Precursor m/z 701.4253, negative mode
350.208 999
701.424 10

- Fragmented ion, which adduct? [2M-H]-
- Mass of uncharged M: 351.2158
- Write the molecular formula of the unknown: C18H29N3O4
- MS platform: Bruker timsTOF Pro 2
- Energy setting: 20 eV
- Collision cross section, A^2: 267.4
